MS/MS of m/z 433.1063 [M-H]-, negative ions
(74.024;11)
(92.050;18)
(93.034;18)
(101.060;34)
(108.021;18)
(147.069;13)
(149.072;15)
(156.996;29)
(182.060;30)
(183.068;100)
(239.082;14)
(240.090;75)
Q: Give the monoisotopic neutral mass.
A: 434.1148
Q: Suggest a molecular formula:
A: C20H22N2O7S
Q: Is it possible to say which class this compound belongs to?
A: Benzenoids > Benzene and substituted derivatives > Benzoic acids and derivatives
Q: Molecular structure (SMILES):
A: CC(C)(C)C(=O)Oc1ccc(S(=O)(=O)Nc2ccccc2C(=O)NCC(=O)O)cc1
Q: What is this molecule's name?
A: Sivelestat
Q: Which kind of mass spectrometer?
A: Orbitrap ID-X
Q: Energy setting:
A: NCE 60
